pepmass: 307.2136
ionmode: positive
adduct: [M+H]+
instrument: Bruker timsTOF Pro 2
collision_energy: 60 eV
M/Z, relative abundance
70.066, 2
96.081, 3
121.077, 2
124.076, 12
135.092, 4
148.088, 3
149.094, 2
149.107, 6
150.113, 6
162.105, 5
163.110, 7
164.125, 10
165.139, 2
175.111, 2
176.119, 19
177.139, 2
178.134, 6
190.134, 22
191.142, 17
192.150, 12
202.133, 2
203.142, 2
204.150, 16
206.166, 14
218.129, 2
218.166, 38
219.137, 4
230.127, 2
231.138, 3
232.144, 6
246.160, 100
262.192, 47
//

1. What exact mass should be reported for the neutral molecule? 306.2056
2. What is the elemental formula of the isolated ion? C16H27N4O2+
3. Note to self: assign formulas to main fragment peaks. 262.192 C15H24N3O+; 246.160 C14H20N3O+; 218.166 C13H20N3+; 190.134 C11H16N3+; 176.119 C10H14N3+
4. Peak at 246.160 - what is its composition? C14H20N3O+
5. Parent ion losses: CH3NO (formamide (or NH3 + CO)) to 262.192
6. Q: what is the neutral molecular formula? C16H26N4O2
7. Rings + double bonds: 6
8. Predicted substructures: amide; alcohol; aniline nitrogen; piperidine; pyrimidine
9. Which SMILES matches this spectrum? CC(C)c1cc(N2CCCC(O)(C(N)=O)C2)nc(C(C)C)n1
10. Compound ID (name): 1-[2,6-bis(propan-2-yl)pyrimidin-4-yl]-3-hydroxypiperidine-3-carboxamide
